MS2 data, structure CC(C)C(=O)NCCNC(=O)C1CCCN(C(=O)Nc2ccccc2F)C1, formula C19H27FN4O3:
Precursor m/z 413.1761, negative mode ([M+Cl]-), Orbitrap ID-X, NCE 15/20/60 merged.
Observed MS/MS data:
[377.1989   100 "C19H26FN4O3-"; 240.1712   90 "C12H22N3O2-"; 413.1758   39; 129.1035   21 "C6H13N2O-"; 86.0611   15 "C4H8NO-"; 127.0878   13 "C6H11N2O-"; 170.1302   12 "C8H16N3O-"; 171.1143   4 "C8H15N2O2-"]
